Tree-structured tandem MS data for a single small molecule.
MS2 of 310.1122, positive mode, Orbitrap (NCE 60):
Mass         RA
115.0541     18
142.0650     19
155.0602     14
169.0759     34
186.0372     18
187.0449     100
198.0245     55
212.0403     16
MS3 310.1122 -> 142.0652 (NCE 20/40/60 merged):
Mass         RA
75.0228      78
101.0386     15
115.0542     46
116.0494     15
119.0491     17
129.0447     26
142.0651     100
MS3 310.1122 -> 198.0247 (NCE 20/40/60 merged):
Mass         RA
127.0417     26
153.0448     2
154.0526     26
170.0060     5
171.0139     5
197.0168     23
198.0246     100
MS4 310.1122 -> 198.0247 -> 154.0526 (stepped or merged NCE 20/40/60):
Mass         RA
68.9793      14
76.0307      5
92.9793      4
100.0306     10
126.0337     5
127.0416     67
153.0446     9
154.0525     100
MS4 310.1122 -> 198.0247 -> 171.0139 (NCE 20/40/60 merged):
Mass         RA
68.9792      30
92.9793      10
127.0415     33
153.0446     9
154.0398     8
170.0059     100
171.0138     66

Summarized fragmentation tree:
C16H16N5S+ -(C6H8N4S)-> C10H8N+
- What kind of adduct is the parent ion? [M+H]+
- What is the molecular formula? C16H15N5S
- Suggested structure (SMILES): Cc1cc(-c2nn3c(C(C)C)nnc3s2)c2ccccc2n1
- Name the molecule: 2-methyl-4-[3-(propan-2-yl)[1,2,4]triazolo[3,4-b][1,3,4]thiadiazol-6-yl]quinoline
